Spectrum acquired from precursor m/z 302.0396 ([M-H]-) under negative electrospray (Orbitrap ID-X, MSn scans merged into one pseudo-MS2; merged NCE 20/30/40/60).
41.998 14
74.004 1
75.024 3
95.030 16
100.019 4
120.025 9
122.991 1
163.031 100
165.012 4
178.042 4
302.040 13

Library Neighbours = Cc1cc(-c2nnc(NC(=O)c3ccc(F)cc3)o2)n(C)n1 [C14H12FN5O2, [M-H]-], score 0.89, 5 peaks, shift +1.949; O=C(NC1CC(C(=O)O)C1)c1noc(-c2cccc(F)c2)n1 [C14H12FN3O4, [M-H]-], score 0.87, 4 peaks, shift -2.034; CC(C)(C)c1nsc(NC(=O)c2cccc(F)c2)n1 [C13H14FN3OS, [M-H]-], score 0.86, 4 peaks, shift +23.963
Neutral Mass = 303.0478
Candidate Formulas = C17H9N3OS (+0.8 ppm), C8H13Cl2F2N5O (+1.2 ppm), C15H11FNO3P (+2.7 ppm), C14H10FN3O2S (-3.0 ppm), C14H7F6N (-4.6 ppm); 29 CHNOPSFCl formulas within 5 ppm
Formula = C14H10FN3O2S
Rdbe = 11
Smiles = O=C(Nc1nnc(Cc2cccs2)o1)c1ccc(F)cc1
